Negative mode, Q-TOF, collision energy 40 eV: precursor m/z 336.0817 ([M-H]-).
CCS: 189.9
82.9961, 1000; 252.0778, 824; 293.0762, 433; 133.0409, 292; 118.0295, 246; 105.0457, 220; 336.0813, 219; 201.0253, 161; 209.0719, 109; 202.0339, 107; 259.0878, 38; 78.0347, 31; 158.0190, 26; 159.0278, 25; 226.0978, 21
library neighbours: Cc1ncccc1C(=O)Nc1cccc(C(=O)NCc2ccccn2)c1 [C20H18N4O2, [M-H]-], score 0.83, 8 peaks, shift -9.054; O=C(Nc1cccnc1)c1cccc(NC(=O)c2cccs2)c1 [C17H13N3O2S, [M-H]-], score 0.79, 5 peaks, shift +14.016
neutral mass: 337.0885
formula: C18H15N3O2S
groups: amide, benzene ring, pyridine, thiophene
smiles: O=C(NCc1ccncc1)c1ccc(NC(=O)c2ccsc2)cc1
